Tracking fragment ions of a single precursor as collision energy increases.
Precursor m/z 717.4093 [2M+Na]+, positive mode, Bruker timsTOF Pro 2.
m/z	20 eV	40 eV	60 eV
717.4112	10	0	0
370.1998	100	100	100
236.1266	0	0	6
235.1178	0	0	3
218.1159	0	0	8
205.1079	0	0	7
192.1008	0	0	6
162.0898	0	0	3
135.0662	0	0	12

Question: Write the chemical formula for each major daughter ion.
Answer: 370.1998 C20H29NNaO4+
Question: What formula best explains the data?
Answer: C20H29NO4
Question: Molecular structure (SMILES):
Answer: C1CCC(C2COCCC2O)N1C(=O)COc1c(C)cc(C)cc1C
Question: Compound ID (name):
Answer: 1-[2-(4-hydroxyoxan-3-yl)pyrrolidin-1-yl]-2-(2,4,6-trimethylphenoxy)ethan-1-one
